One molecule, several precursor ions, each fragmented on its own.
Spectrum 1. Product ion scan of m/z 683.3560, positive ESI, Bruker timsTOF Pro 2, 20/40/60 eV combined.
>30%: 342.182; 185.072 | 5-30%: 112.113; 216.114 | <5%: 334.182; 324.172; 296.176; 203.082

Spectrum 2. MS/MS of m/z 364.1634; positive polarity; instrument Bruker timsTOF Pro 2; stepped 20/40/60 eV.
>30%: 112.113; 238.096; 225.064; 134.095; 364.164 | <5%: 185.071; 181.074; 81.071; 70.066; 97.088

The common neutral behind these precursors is 341.1744 from 683.3560 as [2M+H]+, 341.1742 from 364.1634 as [M+Na]+.
Based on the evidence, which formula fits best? C19H23N3O3
Write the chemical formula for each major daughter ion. from the [2M+H]+ precursor, 342.182 C19H24N3O3+, 216.114 C12H14N3O+, 185.072 C11H9N2O+, 112.113 C7H14N+
2D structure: Cc1nn(-c2ccccc2)cc1C(=O)N(C)C1(C(=O)O)CCCCC1
